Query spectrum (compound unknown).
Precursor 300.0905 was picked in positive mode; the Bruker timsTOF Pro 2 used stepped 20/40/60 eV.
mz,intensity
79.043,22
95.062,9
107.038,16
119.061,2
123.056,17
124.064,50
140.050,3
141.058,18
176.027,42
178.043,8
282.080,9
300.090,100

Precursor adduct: [M+H]+. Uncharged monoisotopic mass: 299.0825. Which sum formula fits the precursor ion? C16H15ClN3O+. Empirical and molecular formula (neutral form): C16H14ClN3O. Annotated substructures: alcohol; aniline nitrogen; benzene ring; pyridine; aryl chloride. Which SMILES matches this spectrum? OCc1ccncc1NCc1cc(Cl)cc2cccnc12.
